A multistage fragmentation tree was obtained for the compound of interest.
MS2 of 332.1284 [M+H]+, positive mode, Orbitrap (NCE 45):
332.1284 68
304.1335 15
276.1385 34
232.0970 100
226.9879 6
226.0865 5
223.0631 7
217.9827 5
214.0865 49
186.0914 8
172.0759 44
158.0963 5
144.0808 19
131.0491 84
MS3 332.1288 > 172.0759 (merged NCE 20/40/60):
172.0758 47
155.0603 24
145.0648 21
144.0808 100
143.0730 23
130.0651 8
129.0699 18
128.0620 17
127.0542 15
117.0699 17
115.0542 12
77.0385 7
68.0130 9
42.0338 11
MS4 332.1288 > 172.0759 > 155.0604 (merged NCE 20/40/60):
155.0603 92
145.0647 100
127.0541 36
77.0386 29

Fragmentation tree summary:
C21H18NO3+ -(C10H8O2)-> C11H10NO+
formula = C21H17NO3
smiles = O=C1CC(c2ccccc2)Cc2[nH]c(=O)c(-c3ccccc3)c(O)c21
